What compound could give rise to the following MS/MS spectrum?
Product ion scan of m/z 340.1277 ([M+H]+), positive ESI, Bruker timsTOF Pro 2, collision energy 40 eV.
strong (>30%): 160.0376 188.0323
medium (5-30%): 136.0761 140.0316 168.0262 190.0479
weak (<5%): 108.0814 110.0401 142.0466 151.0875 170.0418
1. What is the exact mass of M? 339.1195
2. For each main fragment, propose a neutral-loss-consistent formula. 190.0479 C8H7F3NO+, 188.0323 C8H5F3NO+, 160.0376 C7H5F3N+, 142.0466 C7H6F2N+, 136.0761 C8H10NO+
3. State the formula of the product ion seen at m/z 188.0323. C8H5F3NO+
4. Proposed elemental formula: C16H16F3N3O2
5. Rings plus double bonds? 9
6. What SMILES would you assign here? Cc1cc(C2CCCN2C(=O)c2ccc(C(F)(F)F)nc2C)on1
